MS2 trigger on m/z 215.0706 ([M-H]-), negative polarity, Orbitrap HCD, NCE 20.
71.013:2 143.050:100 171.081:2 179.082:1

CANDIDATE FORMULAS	C8H13ClN4O (+0.4 ppm), C8H12F4O2 (+2.5 ppm), C13H12O3 (-3.6 ppm), C6H9FN6O2 (+3.6 ppm); 7 CHNOPSFCl formulas within 5 ppm
FORMULA	C13H12O3
PRECURSOR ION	C13H11O3-
GROUPS	carboxylic acid; benzene ring
SMILES	c12ccccc1cccc2OC(C)C(=O)O
